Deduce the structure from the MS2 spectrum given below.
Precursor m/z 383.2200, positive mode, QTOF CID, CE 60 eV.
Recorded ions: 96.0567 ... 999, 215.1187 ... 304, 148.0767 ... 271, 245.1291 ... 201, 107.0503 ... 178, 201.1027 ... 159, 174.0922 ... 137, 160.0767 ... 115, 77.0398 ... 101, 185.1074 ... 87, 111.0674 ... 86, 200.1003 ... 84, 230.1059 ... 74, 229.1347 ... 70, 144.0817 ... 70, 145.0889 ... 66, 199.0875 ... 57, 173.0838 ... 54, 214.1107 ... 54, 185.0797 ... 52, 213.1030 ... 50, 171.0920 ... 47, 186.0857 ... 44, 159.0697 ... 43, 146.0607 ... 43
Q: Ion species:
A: [M+H]+
Q: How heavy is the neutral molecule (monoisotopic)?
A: 382.2117
Q: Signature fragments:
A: 77.0398 = phenyl
Q: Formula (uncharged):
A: C20H26N6O2
Q: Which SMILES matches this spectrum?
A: COc1cccc(-n2nc(C)c(C3COCCN3Cc3cnn(C)n3)c2C)c1
Q: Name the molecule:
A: 3-[1-(3-methoxyphenyl)-3,5-dimethyl-1H-pyrazol-4-yl]-4-[(2-methyl-2H-1,2,3-triazol-4-yl)methyl]morpholine
